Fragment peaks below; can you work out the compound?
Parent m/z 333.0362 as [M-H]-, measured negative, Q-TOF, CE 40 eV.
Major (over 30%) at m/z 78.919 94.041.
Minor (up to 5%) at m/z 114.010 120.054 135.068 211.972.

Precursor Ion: C14H14BrN4O-
Formula: C14H15BrN4O
Groups: amide, benzene ring, aryl bromide
Smiles: Cc1ccc(Br)cc1C(=O)NCCNc1cnccn1
